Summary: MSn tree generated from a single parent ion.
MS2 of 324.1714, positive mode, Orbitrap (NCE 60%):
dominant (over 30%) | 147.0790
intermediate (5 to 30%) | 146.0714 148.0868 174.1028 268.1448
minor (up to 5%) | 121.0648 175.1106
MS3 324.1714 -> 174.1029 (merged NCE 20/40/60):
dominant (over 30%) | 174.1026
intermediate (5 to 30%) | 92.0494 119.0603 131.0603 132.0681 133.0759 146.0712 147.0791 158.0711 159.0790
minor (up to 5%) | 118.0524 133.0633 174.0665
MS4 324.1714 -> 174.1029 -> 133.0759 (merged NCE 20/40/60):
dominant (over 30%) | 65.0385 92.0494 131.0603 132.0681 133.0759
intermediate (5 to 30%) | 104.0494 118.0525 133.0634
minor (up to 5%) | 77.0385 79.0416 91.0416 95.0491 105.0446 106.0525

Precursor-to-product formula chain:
C19H22N3O2+ -(C9H10O2)-> C10H12N3+ -(C2H3N)-> C8H9N2+
The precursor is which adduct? [M+H]+
Neutral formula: C19H21N3O2
What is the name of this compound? N-[1-methyl-3-(2-phenoxyethyl)-1,3-dihydro-2H-benzimidazol-2-ylidene]propanamide
Identify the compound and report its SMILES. c1cccc2c1n(CCOc1ccccc1)c(=NC(=O)CC)n2C
